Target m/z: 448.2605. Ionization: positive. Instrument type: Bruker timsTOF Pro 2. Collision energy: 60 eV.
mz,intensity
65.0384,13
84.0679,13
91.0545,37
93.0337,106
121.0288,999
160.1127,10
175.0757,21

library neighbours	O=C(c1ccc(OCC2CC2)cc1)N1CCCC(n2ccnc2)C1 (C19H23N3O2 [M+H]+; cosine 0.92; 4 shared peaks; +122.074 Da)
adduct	[M+H]+
formula	C27H33N3O3
diagnostic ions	91.0545 = benzyl/tropylium
rdbe	13
smiles	O=C(c1ccc(OCC2CC2)cc1)N1CCN(C2CCCN(Cc3ccccc3)C2=O)CC1
name	1-benzyl-3-{4-[4-(cyclopropylmethoxy)benzoyl]piperazin-1-yl}piperidin-2-one
